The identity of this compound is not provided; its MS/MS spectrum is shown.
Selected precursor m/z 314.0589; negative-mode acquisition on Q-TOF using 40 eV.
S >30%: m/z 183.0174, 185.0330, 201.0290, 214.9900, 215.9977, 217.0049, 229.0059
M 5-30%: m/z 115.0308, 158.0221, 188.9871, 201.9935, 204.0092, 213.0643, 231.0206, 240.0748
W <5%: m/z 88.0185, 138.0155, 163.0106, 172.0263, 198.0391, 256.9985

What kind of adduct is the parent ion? [M-H]-. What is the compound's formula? C13H12F3N3OS. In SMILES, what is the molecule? Cc1cc(C(F)(F)F)c(C#N)c(SCC(=O)NC2CC2)n1. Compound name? 2-{[3-cyano-6-methyl-4-(trifluoromethyl)pyridin-2-yl]sulfanyl}-N-cyclopropylacetamide.
